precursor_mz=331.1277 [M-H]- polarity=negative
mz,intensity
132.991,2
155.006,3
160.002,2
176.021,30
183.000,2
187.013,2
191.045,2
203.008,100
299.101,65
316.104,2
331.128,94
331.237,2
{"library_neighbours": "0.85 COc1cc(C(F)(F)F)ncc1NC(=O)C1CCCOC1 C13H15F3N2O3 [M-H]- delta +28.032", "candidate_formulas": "C15H19F3N2O3 (+0.6 ppm), C20H25ClS (-4.7 ppm), C15H22ClF5 (+5.9 ppm), C12H23F3N2O3S (-9.5 ppm); 61 CHNOPSFCl formulas within 10 ppm", "formula": "C15H19F3N2O3", "fragments": "299.101 C14H14F3N2O2-, 203.008 C7H2F3N2O2-, 176.021 C6H3F3N2O-", "smiles": "COc1cc(C(F)(F)F)ncc1NC(=O)CCC1CCCOC1", "instrument": "Bruker timsTOF Pro 2", "collision_energy": "stepped 20/40/60 eV", "ccs": "176.9"}
